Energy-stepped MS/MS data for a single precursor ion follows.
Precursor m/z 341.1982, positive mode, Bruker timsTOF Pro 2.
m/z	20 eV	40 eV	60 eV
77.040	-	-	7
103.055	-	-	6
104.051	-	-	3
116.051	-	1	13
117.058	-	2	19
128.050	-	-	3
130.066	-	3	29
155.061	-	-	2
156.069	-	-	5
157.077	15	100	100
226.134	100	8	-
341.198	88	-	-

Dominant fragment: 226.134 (C14H16N3+) at low energy, 157.077 (C10H9N2+) at high energy.
- Which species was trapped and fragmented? [M+H]+
- What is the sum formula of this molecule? C19H24N4O2
- Assigned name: 4-{1-[(1-phenyl-1H-pyrazol-3-yl)methyl]pyrrolidine-2-carbonyl}morpholine
- Annotation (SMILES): C(=O)(C1CCCN1Cc1ccn(-c2ccccc2)n1)N1CCOCC1
